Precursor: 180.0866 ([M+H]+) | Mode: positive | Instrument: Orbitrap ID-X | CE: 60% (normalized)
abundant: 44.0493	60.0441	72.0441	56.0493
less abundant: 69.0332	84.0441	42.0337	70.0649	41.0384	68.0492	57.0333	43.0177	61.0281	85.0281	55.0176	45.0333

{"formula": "C6H13NO5", "smiles": "NC(C(O)C=O)C(O)C(O)CO", "name": "Kanosamine"}
